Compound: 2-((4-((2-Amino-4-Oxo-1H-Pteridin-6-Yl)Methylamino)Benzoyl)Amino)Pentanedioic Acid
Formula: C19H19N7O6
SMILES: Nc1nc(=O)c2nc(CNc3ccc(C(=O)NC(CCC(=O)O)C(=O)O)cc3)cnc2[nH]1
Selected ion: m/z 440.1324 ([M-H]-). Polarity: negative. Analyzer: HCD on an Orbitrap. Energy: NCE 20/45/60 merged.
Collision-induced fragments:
{"mz": [440.1309, 396.1414, 378.1306, 353.1356, 311.0885, 293.0782, 267.0989, 221.0921, 203.0817, 177.1026, 175.0492, 162.0413, 136.0397, 135.0558, 132.0436, 128.0346, 119.0359, 102.0555, 92.0500, 41.9981],
 "intensity": [0.90, 0.08, 0.07, 0.07, 0.44, 0.09, 0.09, 0.23, 0.07, 0.12, 0.99, 0.11, 0.11, 0.13, 1.00, 0.16, 0.10, 0.07, 0.21, 0.08],
 "label": ["C19H18N7O6-", "C18H18N7O4-", "C18H16N7O3-", "C17H17N6O3-", "", "", "C12H15N2O5-", "C11H13N2O3-", "C11H11N2O2-", "C10H13N2O-", "", "", "", "C7H7N2O-", "C6H4N4-", "C5H6NO3-", "C5H3N4-", "C4H8NO2-", "C6H6N-", "CNO-"]}
